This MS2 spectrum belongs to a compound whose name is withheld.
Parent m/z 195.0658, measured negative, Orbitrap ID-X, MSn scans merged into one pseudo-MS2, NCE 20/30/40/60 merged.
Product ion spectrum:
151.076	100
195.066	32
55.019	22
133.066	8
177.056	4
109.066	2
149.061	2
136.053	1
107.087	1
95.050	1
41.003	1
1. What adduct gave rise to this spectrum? [M-H]-
2. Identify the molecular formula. C10H12O4
3. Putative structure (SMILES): Cc1c(C)c(C(=O)O)c(O)c(C)c1O
4. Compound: 2,4-dihydroxy-3,5,6-trimethylbenzoic acid
